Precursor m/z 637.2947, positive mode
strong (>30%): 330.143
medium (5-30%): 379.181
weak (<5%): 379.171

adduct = [2M+Na]+
neutral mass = 307.1532
formula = C15H21N3O4
fragments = 330.143 C15H21N3NaO4+
instrument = Bruker timsTOF Pro 2
collision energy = 20 eV
ccs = 256.9
